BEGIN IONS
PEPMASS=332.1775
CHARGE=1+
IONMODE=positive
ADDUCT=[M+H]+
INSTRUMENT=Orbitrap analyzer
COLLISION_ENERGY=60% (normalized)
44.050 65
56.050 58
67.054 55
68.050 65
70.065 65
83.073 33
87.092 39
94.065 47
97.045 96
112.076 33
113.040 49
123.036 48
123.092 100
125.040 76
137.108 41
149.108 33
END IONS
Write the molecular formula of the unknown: C18H22FN3O2. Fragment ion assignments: 125.040 C7H6FO+, 123.092 C7H11N2+, 97.045 C6H6F+. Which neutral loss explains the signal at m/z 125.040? C11H17N3O. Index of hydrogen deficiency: 9. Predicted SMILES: N#CC1CCC(N2CCN(C(=O)COc3ccc(F)cc3)CC2)C1.
